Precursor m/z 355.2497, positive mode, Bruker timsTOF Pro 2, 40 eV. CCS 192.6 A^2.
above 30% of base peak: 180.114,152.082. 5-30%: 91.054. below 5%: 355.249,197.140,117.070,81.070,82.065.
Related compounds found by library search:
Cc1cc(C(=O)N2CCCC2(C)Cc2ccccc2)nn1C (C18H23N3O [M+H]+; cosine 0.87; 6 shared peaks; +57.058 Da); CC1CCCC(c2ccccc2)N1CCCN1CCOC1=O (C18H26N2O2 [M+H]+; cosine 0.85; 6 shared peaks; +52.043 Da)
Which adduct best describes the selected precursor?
[M+H]+
MONOISOTOPIC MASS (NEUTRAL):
354.2420
Determine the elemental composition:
C21H30N4O
Determine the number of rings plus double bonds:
9
Report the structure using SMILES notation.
C1CC(c2ccccc2)CCC1NCCCn1nc2n(c1=O)CCCC2
